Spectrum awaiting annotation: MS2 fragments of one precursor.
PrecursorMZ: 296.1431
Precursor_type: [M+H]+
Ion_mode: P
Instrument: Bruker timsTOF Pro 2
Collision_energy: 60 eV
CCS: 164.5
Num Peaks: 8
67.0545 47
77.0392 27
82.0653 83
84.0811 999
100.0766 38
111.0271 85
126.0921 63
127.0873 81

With [M+H]+ as the ion type, we get M = 296.1431 - 1.0073 = 295.1358.
A 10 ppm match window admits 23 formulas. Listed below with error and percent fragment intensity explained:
C14H21N3O2S +1.3 ppm, 100%
C11H22FN3O3S -2.6 ppm, 98%
C9H16F3N7O -3.5 ppm, 94%
C10H21N3O7 -7.2 ppm, 92%
C14H18FN3O3 +8.8 ppm, 94%
The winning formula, C14H21N3O2S, shows a +1.3 ppm deviation and RDBE 6.
Top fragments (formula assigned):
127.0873 C6H11N2O+, loss of C8H11NOS
126.0921 C7H12NO+, loss of C7H10N2OS
111.0271 C6H7S+, loss of C8H15N3O2
100.0766 C5H10NO+, loss of C9H12N2OS
84.0811 C5H10N+, loss of C9H12N2O2S; tetrahydropyridinium (piperidine type)
82.0653 C5H8N+, loss of C9H14N2O2S
67.0545 C5H7+, loss of C9H15N3O2S
Cleaved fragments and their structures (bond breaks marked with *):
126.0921 *CCCC(C*)NC(C)=O
111.0271 *CCc1ccsc1
84.0811 *C1CCCN(*)C1
82.0653 *C1CCCN(*)C1
The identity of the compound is C(=O)(NCCc1ccsc1)N1CCCC(NC(C)=O)C1, formula C14H21N3O2S.
